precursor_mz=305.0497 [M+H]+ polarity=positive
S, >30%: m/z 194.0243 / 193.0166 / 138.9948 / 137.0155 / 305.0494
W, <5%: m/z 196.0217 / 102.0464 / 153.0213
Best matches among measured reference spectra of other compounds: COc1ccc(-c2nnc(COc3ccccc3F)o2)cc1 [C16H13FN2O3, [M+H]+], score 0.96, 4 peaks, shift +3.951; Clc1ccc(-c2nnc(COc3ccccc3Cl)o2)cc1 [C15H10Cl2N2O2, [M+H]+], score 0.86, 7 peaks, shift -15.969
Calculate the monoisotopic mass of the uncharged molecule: 304.0415
Deduce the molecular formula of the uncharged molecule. C15H10ClFN2O2
Identify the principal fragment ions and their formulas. 193.0166 C9H6ClN2O+
SMILES: Fc1ccccc1OCc1nnc(-c2ccc(Cl)cc2)o1
Title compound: 2-(4-chlorophenyl)-5-[(2-fluorophenoxy)methyl]-1,3,4-oxadiazole
Which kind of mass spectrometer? Bruker timsTOF Pro 2
CE: 20 eV
Collision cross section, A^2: 169.2
